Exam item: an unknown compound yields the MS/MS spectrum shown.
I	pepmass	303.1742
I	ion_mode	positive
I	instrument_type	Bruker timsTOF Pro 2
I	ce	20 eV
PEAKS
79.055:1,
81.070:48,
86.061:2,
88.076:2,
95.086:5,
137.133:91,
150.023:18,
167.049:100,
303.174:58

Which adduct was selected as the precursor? [M+H]+. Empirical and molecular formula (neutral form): C14H26N2O3S. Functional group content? sulfonamide; morpholine. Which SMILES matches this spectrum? CC1(C)C2CCC1(C)C(NS(=O)(=O)N1CCOCC1)C2. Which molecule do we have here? N-{1,7,7-trimethylbicyclo[2.2.1]heptan-2-yl}morpholine-4-sulfonamide.
